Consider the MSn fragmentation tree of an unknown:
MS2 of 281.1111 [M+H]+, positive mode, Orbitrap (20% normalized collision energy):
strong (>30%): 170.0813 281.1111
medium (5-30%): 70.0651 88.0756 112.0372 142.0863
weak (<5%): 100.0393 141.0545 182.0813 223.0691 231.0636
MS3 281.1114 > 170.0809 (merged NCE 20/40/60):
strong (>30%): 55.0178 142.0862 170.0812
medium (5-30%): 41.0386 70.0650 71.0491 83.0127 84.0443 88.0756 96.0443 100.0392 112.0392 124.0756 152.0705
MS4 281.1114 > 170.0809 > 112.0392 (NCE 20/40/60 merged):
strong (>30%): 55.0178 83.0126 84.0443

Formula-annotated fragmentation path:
C11H16F3N2O3+ -(C3H4F3N)-> C8H12NO3+ -(C3H6O)-> C5H6NO2+
Formula: C11H15F3N2O3
Smiles: O=C1CC(C(=O)N2CC(CO)C2)CN1CC(F)(F)F
